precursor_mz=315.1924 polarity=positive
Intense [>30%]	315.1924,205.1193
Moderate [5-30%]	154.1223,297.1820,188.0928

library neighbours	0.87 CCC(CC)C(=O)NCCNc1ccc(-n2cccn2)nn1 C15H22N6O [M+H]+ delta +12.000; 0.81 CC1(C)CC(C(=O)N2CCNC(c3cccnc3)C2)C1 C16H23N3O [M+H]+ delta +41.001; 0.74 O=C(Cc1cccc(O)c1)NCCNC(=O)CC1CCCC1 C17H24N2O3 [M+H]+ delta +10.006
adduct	[M+H]+
neutral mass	314.1855
candidate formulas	C16H22N6O (-1.2 ppm), C21H24F2 (+1.6 ppm), C8H24ClFN10 (-2.1 ppm), C15H26N2O5 (+3.0 ppm); 10 CHNOPSFCl formulas within 5 ppm
formula	C16H22N6O
fragments	297.1820 C16H21N6+, 205.1193 C9H13N6+, 154.1223 C9H16NO+
groups	amide, pyrazole
smiles	O=C(NCCNc1ccc(-n2cccn2)nn1)C1CCCCC1
instrument	Orbitrap ID-X
collision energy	20% (normalized)
